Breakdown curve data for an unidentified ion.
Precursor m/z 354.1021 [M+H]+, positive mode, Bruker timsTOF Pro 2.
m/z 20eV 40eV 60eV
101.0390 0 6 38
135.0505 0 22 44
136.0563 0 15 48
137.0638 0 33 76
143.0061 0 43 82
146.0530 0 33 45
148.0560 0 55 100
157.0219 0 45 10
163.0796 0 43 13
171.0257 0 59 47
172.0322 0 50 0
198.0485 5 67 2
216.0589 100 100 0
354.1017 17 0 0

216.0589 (C10H12ClFNO+) dominates at low energy and 148.0560 (C9H7FN+) at high energy.
Formula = C16H17ClFN3O3
Smiles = Cc1cc(CNC(=O)N2CCOC(c3ccc(F)c(Cl)c3)C2)on1
